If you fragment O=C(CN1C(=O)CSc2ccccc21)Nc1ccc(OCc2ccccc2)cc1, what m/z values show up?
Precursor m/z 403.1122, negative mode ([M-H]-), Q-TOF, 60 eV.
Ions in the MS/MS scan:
TALL [>30%]	134.0246 [C7H4NO2-]
MEDIUM [5-30%]	106.0293 [C6H4NO-]	78.0347 [C5H4N-]
SHORT [<5%]	164.0163 [C8H6NOS-]	136.0200
